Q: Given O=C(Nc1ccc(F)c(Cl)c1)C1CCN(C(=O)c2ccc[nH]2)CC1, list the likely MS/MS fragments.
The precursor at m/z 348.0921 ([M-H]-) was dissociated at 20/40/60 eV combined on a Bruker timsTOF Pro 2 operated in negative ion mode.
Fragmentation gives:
s (above 30% of base peak): 144.003 [C6H4ClFN-] 255.071 [C12H13ClFN2O-] 348.093 [C17H16ClFN3O2-]
m (5-30%): 203.083 [C11H11N2O2-]
w (below 5%): 199.087 [C12H11N2O-]
CCS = 181.0
